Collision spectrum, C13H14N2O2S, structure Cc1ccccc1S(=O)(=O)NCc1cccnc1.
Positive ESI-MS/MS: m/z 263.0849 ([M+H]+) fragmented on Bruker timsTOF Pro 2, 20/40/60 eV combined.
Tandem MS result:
LOW ABUNDANCE, up to 5%	92.0502 [C6H6N+]; 93.0577 [C6H7N+]
LESS ABUNDANT, 5 to 30%	80.0500 [C5H6N+]; 108.0683 [C6H8N2+]
ABUNDANT, over 30%	79.0424 [C5H5N+]; 107.0610 [C6H7N2+]; 263.0858 [C13H15N2O2S+]
CCS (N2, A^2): 162.1
